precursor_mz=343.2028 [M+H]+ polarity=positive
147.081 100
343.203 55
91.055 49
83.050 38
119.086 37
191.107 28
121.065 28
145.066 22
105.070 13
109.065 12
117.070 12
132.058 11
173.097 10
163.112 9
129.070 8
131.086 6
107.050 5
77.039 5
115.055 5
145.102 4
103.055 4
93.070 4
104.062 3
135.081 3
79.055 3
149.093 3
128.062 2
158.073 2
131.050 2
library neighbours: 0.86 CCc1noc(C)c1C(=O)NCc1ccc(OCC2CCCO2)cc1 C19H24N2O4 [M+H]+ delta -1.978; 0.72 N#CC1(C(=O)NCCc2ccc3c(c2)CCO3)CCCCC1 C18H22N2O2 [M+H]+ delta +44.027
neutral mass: 342.1943
formula: C20H26N2O3
rdbe: 9
groups: secondary amine, benzene ring
smiles: c1ccc(OCC2CCCO2)c(CNCc2noc3c2CCCC3)c1
name: ({2-[(oxolan-2-yl)methoxy]phenyl}methyl)[(4,5,6,7-tetrahydro-1,2-benzoxazol-3-yl)methyl]amine
instrument: Bruker timsTOF Pro 2
collision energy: 20/40/60 eV combined
ccs: 184.4
